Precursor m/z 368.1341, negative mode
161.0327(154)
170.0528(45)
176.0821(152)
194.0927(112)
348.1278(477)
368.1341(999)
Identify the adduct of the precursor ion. [M-H]-. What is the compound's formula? C16H18F3N5O2. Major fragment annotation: 348.1278 C16H16F2N5O2-; 194.0927 C9H12N3O2-; 176.0821 C9H10N3O-; 170.0528 C7H6F2N3-; 161.0327 C6H4F3N2-. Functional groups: amide; pyrazole; trifluoromethyl. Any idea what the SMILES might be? CC1Cc2c(C(=O)N3CCc4[nH]nc(C(F)(F)F)c4C3)n[nH]c2C(C)O1. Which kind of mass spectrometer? Orbitrap ID-X. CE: 20% (normalized).
